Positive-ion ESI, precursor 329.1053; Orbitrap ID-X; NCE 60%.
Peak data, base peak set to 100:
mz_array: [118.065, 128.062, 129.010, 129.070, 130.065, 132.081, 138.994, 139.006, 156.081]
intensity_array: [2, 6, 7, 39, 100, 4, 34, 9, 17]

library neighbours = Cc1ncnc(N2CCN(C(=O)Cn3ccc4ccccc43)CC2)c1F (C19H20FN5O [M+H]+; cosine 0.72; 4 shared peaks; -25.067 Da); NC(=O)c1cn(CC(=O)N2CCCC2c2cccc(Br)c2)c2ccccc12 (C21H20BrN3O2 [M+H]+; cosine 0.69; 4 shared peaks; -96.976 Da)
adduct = [M+H]+
formula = C18H17ClN2O2
fragments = 138.994 C7H4ClO+; 130.065 C9H8N+; 129.070 C10H9+
diagnostic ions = 130.065 = indolylmethyl (quinolinium)
groups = amide, alcohol, benzene ring, indole, aryl chloride
smiles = O=C(NC(CO)Cc1c[nH]c2ccccc12)c1ccc(Cl)cc1
